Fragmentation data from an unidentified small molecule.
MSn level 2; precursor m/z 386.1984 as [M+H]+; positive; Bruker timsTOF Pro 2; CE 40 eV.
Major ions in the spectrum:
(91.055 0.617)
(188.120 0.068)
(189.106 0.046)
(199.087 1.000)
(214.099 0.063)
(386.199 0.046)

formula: C23H23N5O
smiles: Cc1ccccc1-c1cc(NC(=O)c2cnn(Cc3ccccc3)c2C)n(C)n1
